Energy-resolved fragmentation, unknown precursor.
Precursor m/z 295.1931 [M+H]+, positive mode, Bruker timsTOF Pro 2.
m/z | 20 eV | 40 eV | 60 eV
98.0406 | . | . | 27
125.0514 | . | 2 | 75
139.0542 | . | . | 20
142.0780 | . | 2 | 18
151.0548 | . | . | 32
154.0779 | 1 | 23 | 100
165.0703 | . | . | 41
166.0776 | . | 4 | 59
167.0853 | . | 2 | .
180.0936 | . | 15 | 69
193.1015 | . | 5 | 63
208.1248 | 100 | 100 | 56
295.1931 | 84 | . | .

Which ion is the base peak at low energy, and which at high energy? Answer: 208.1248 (C11H15FN3+) and 154.0779 (C7H9FN3+), respectively.
fragments: 208.1248 C11H15FN3+, 180.0936 C9H11FN3+, 166.0776 C8H9FN3+, 154.0779 C7H9FN3+, 142.0780 C6H9FN3+, 125.0514 C6H6FN2+
formula: C15H23FN4O
smiles: CCc1ncnc(N2CCCC2CN2CCOCC2)c1F
